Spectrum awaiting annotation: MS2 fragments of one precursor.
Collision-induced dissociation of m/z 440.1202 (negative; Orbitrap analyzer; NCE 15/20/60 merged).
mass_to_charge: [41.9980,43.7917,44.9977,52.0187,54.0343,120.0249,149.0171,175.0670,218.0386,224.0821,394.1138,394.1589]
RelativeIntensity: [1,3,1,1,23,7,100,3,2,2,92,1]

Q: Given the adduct [M+HCOO]-, what is the neutral mass? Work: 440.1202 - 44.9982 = 395.1220 Da.
Taking C20H18FN5OS from the 72 candidates at 5 ppm (+1.0 ppm error, RDBE 14).
Fragment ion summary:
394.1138 C20H17FN5OS-, loss of formic acid from the adduct (CH2O2)
54.0343 C3H4N-, loss of C18H15FN4O3S
Pretty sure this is c1cc(-c2ccsc2)nn1CCNC(=O)c1cc(-c2ccc(F)cc2)nn1C - formula checks out as C20H18FN5OS.
